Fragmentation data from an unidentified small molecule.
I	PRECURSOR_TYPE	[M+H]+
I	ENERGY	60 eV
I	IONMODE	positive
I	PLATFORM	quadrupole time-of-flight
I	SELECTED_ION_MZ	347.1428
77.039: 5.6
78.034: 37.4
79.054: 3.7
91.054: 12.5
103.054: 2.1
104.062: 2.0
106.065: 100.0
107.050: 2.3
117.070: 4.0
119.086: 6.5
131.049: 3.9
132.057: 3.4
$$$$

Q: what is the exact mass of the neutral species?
346.1351
Propose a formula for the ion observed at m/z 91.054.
C7H7+
Going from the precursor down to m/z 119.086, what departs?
C9H12N2O3S
Identify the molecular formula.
C18H22N2O3S
Equivalents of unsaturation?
9
Q: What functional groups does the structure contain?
sulfonamide, benzene ring, pyridine
In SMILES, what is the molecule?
CC(c1ccccn1)N(C)S(=O)(=O)c1cccc2c1OC(C)(C)C2
